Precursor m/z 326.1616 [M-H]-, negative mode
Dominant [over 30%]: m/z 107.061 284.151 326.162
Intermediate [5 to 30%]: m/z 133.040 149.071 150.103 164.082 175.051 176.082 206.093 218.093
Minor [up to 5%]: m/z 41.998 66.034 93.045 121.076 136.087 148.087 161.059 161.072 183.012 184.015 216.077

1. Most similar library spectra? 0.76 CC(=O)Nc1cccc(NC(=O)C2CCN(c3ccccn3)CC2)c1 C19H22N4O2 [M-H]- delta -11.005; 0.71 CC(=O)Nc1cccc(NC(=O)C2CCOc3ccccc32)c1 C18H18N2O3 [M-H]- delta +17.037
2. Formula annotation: C17H21N5O2
3. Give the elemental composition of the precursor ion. C17H20N5O2-
4. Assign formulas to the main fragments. 284.151 C15H18N5O-; 206.093 C10H12N3O2-; 175.051 C9H7N2O2-; 149.071 C8H9N2O-; 107.061 C6H7N2-
5. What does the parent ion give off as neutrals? C2H2O (ketene) to 284.151
6. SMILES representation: CC(=O)Nc1cccc(NC(=O)CN2Cc3cn[nH]c3C(C)C2)c1
7. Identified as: N-(3-acetamidophenyl)-2-{7-methyl-2H,4H,5H,6H,7H-pyrazolo[4,3-c]pyridin-5-yl}acetamide
8. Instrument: Orbitrap ID-X
9. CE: NCE 20/30/60 merged
